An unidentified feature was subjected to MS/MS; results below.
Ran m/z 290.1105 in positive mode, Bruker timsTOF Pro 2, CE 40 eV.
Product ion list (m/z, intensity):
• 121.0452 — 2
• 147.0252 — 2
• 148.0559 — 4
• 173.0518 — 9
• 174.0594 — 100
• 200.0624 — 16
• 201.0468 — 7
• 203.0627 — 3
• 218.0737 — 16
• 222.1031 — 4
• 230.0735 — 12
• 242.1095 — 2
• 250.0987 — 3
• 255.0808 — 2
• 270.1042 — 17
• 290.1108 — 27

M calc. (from [M+H]+): 290.1105 - 1.0073 = 289.1032 Da
Considering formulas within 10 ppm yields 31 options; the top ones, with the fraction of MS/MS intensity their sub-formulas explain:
C15H13F2N3O +1.9 ppm, 98%
C18H12FN3 +5.9 ppm, 79%
C8H10F3N9 +7.3 ppm, 78%
best_formula=C15H13F2N3O ppm_error=+1.9 rdbe=10
Explained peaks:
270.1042 C15H13FN3O+, loss of hydrogen fluoride (FH)
250.0987 C15H12N3O+, loss of F2H2
230.0735 C12H9FN3O+, loss of C3H5F
222.1031 C14H12N3+, loss of CH2F2O
218.0737 C11H9FN3O+, loss of C4H5F
201.0468 C11H6FN2O+, loss of C4H8FN
200.0624 C11H7FN3+, loss of C4H7FO
The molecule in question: 2-fluoro-N-[(1-fluorocyclopropyl)methyl]-4-(pyrimidin-5-yl)benzamide (C15H13F2N3O), SMILES O=C(NCC1(F)CC1)c1ccc(-c2cncnc2)cc1F.
